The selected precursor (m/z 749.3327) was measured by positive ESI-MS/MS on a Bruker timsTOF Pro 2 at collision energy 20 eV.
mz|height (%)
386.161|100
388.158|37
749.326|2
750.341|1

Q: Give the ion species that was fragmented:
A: [2M+Na]+
Q: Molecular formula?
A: C19H26ClN3O2
